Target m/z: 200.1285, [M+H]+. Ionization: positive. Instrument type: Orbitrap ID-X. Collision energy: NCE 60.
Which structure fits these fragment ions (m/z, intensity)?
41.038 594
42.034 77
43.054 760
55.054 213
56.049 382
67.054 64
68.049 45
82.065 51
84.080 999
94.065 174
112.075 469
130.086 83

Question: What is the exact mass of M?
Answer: 199.1208
Question: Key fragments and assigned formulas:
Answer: 130.086 C6H12NO2+; 112.075 C6H10NO+; 94.065 C6H8N+; 84.080 C5H10N+; 56.049 C3H6N+; 55.054 C4H7+; 43.054 C3H7+; 41.038 C3H5+
Question: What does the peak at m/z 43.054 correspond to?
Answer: C3H7+
Question: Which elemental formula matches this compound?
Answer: C10H17NO3
Question: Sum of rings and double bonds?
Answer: 3
Question: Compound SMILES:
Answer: CC(C)C(=O)N1CCC(C(=O)O)CC1
